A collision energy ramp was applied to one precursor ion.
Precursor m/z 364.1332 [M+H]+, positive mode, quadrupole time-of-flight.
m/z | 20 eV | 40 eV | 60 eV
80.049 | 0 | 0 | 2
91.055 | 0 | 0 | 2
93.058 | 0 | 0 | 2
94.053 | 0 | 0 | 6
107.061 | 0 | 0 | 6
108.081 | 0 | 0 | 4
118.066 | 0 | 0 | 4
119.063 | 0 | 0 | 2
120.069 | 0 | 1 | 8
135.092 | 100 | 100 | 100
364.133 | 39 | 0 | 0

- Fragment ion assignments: 135.092 C8H11N2+
- Write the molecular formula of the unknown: C17H21N3O4S
- Structure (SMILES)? CN(Cc1cn2c(n1)CCCC2)S(=O)(=O)c1ccc2c(c1)OCCO2
